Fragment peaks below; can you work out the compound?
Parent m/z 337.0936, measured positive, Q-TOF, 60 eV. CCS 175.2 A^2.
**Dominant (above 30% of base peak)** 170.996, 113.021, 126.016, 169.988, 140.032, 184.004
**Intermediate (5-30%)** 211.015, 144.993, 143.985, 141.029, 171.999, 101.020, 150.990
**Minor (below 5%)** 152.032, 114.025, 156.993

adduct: [M+H]+
neutral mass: 336.0856
precursor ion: C15H15F2N4OS+
fragments: 211.015 C9H5F2N2S+, 126.016 C6H2F2N+, 113.021 C6H3F2+
formula: C15H14F2N4OS
rdbe: 10
groups: amide; aniline nitrogen; nitrile; benzene ring; thiazole; aryl fluoride
smiles: CCN(CCC#N)C(=O)c1csc(Nc2cc(F)cc(F)c2)n1
